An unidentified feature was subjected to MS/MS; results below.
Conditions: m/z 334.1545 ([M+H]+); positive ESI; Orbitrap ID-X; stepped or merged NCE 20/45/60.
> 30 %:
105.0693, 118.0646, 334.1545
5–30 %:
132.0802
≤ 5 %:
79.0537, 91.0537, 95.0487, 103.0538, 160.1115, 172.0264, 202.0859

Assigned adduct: [M+H]+. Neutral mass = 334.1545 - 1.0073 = 333.1472 Da.
Of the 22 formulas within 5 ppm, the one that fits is C20H19N3O2 (-1.5 ppm, RDBE 13).
The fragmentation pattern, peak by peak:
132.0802 C9H10N+, loss of C11H10N2O2
118.0646 C8H8N+, loss of C12H12N2O2
105.0693 C8H9+, loss of C12H11N3O2
79.0537 C6H7+, loss of C14H13N3O2
Each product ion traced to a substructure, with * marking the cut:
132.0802 *CN1Cc2ccccc2C1
118.0646 *N1Cc2ccccc2C1
105.0693 *Cc1ccccc1C*
79.0537 *c1ccccc1*
The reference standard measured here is 5-(3-(Isoindolin-2-yl)propoxy)-4-methoxyisophthalonitrile, C20H19N3O2, COc1c(C#N)cc(C#N)cc1OCCCN1Cc2ccccc2C1.
